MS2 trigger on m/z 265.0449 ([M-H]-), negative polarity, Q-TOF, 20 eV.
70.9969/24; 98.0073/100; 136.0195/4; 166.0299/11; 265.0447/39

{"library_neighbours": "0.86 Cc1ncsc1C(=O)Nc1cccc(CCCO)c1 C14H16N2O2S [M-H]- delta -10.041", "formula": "C12H11FN2O2S", "precursor_ion": "C12H10FN2O2S-", "fragments": "98.0073 C4H4NS-", "smiles": "N(C(=O)c1scnc1C)c1ccc(F)c(OC)c1"}
